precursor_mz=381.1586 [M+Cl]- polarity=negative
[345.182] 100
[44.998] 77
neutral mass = 346.1893
formula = C19H26N2O4
precursor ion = C19H26ClN2O4-
neutral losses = ClH (hydrogen chloride) to 345.182
smiles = CC(C)C(=O)NC1CCCN(C(=O)CCc2ccccc2C(=O)O)C1
instrument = Orbitrap ID-X
collision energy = NCE 20
